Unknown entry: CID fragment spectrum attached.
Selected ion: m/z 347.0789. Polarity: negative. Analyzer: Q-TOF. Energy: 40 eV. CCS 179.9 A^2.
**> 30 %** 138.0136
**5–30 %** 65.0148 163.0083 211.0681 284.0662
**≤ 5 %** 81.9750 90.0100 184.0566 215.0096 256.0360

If [M-H]- is correct, the neutral compound is 347.0789 + 1.0073 = 348.0862 Da.
Taking C16H14F2N4OS from the 108 candidates at 10 ppm (+1.5 ppm error, RDBE 11).
Assign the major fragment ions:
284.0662 C15H11FN3S-, loss of CH2FNO
163.0083 C6H3N4S-, loss of C10H10F2O
138.0136 C5H4N3S-, loss of C11H9F2NO
Rough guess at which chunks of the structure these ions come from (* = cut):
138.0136 *Nc1snc(C)c1C#N
Spectrum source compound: Cc1nsc(NC(=O)NC2(c3c(F)cccc3F)CCC2)c1C#N, C16H14F2N4OS.
